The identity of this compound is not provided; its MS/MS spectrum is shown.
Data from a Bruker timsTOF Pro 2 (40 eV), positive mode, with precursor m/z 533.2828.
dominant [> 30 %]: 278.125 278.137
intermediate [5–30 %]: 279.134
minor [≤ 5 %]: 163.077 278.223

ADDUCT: [2M+Na]+
PRECURSOR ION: C26H42N2NaO8+
FORMULA: C13H21NO4
RDBE: 4
SMILES: CC1CCOC1C(=O)N1CC(C)C(C)(C(=O)O)C1
